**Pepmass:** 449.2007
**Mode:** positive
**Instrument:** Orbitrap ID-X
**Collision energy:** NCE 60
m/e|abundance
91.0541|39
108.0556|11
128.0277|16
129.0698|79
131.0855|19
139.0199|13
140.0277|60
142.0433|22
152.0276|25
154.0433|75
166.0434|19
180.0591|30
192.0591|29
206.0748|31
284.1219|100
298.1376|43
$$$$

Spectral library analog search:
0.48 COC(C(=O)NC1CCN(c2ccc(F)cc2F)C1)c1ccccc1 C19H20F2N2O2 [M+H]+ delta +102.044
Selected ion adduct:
[M+H]+
Neutral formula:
C25H28N4O2S
Main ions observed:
298.1376 C17H20N3S+, 284.1219 C16H18N3S+, 206.0748 C10H12N3S+, 180.0591 C8H10N3S+, 154.0433 C6H8N3S+, 140.0277 C5H6N3S+, 129.0698 C10H9+, 91.0541 C7H7+
What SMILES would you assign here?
COc1ccccc1NC(=O)CSc1nccnc1N1CCC(Cc2ccccc2)CC1
